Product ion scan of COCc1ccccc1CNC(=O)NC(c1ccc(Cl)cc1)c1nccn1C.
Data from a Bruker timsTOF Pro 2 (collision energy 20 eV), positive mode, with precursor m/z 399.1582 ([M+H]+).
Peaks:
TALL: 248.059 [C12H11ClN3O+] 205.053 [C11H10ClN2+]
MEDIUM: 152.107 [C9H14NO+] 222.080 [C11H13ClN3+]
Collision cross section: 189.6
